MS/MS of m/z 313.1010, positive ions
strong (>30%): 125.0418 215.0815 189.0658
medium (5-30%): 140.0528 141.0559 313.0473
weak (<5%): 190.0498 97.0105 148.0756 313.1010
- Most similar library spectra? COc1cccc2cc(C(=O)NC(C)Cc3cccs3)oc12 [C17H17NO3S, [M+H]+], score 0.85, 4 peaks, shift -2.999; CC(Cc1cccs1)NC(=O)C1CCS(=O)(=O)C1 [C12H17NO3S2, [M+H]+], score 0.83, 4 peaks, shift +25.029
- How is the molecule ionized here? [M+H]+
- Theoretical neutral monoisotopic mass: 312.0932
- what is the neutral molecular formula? C17H16N2O2S
- Peak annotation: 215.0815 C12H11N2O2+; 189.0658 C10H9N2O2+; 140.0528 C7H10NS+; 125.0418 C7H9S+
- Please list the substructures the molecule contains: amide, benzene ring, thiophene
- Structural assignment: CC(Cc1cccs1)NC(=O)c1cc(-c2ccccc2)on1
- MS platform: Orbitrap ID-X
- Energy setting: 15% (normalized)
